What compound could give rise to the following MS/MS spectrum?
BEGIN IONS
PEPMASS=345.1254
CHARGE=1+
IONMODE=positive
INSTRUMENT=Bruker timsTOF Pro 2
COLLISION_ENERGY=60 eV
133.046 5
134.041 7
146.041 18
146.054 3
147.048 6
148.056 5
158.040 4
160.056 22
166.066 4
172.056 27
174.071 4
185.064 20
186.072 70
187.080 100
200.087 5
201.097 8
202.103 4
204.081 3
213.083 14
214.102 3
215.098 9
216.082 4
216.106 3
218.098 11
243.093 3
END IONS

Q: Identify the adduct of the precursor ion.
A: [M+H]+
Q: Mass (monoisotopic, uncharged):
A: 344.1172
Q: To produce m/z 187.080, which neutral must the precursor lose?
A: C6H8NO4
Q: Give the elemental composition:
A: C18H17FN2O4
Q: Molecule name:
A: 4-(2-cyclopropyl-6-fluoroquinoline-4-carbonyl)morpholine-2-carboxylic acid
Q: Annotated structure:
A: O=C(O)C1CN(C(=O)c2cc(C3CC3)nc3ccc(F)cc23)CCO1
